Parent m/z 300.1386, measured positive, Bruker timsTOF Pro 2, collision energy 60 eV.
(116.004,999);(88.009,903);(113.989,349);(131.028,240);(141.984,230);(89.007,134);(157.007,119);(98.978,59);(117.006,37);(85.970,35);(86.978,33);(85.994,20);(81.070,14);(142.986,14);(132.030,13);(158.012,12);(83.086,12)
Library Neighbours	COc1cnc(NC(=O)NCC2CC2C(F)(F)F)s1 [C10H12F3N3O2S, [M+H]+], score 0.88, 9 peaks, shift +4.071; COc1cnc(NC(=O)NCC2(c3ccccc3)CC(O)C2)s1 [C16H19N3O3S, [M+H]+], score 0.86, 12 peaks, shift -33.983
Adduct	[M+H]+
Formula	C13H21N3O3S
Fragments	157.007 C5H5N2O2S+, 141.984 C4H2N2O2S+, 131.028 C4H7N2OS+, 116.004 C3H4N2OS+, 113.989 C3H2N2OS+, 98.978 C3HNOS+, 88.009 C2H4N2S+
Smiles	COc1cnc(NC(=O)NCC(O)C2CCCCC2)s1
